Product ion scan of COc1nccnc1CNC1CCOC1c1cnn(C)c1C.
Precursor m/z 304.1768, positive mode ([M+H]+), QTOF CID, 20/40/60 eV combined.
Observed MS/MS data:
strong (>30%): 93.045 [C5H5N2+] 109.077 [C6H9N2+] 137.072 [C7H9N2O+] 151.110 162.103 [C9H12N3+] 163.111 181.121 274.166 [C14H20N5O+] 286.167 [C15H20N5O+]
medium (5-30%): 107.062 [C6H7N2+] 115.055 121.064 121.076 [C7H9N2+] 131.061 [C8H7N2+] 133.076 [C8H9N2+] 146.058 150.103 [C8H12N3+] 165.103 [C9H13N2O+] 304.177 [C15H22N5O2+]
CCS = 175.6
